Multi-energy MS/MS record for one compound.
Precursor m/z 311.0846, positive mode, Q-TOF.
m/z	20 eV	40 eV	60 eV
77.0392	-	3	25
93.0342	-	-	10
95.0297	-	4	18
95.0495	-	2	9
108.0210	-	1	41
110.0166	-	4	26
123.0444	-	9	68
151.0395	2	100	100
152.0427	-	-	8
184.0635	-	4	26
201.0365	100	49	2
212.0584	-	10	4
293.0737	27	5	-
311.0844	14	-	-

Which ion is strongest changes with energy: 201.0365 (C9H7F2O3+) at the low end, 151.0395 (C8H7O3+) at the high end.
- By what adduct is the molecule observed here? [M+H]+
- MolecularFormula: C14H12F2N2O4
- SMILES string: COc1cc(C(=O)Nc2cnccc2O)ccc1OC(F)F
